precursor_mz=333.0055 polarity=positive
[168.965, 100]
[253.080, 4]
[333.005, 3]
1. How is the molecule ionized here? [M+H]+
2. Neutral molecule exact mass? 331.9983
3. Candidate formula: C15H13BrN2S
4. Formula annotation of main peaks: 253.080 C15H13N2S+, 168.965 C7H6Br+
5. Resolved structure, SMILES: c1cc(Br)ccc1CSc1nc2ccc(C)cc2[nH]1
6. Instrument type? Orbitrap ID-X
7. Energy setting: 30% (normalized)
